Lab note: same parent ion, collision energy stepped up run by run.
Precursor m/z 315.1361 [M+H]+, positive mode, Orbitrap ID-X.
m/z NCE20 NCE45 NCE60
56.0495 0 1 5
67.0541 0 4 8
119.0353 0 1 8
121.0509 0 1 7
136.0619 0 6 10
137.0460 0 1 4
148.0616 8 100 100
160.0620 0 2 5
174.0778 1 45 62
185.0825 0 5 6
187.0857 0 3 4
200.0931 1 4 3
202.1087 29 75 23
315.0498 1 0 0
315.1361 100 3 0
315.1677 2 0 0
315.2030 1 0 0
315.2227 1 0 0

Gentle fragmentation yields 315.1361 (C15H16FN6O+) as the main ion, while stronger fragmentation makes 148.0616 (C6H6N5+) the main ion.
{"formula": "C15H15FN6O", "name": "6-(3-{[(5-fluoropyridin-2-yl)oxy]methyl}pyrrolidin-1-yl)-9H-purine", "smiles": "Fc1ccc(OCC2CCN(c3ncnc4nc[nH]c34)C2)nc1"}
